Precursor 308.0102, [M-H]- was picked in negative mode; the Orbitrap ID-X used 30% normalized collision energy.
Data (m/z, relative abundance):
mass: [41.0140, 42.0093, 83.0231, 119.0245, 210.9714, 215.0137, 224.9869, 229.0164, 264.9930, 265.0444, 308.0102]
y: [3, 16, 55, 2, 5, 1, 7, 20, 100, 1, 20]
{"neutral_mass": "309.0184", "formula": "C12H9Cl2N5O", "smiles": "Clc1ccc(Cl)c(-c2ccc(CNc3nn[nH]n3)o2)c1"}
